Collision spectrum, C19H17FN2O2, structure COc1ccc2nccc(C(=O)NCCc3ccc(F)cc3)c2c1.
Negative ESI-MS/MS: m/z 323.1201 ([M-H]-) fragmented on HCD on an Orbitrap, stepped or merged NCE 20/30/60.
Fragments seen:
- x=41.9981 abundance=7 id=CNO-
- x=128.0501 abundance=48 id=C9H6N-
- x=130.0656 abundance=12 id=C9H8N-
- x=143.0377 abundance=18 id=C9H5NO-
- x=144.0447 abundance=13 id=C9H6NO-
- x=146.0253 abundance=7
- x=158.0604 abundance=70 id=C10H8NO-
- x=323.1194 abundance=100 id=C19H16FN2O2-
